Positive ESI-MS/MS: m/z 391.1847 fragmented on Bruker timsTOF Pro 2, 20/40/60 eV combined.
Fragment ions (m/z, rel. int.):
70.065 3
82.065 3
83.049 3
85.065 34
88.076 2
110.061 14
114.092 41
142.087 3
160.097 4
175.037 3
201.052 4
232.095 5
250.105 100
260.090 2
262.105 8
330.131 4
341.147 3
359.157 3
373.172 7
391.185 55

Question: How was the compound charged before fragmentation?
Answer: [M+H]+
Question: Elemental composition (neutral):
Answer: C18H25F3N2O4
Question: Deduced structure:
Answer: COC1(C(=O)N(C)CC(O)COc2ccc(C(F)(F)F)cc2)CCNCC1
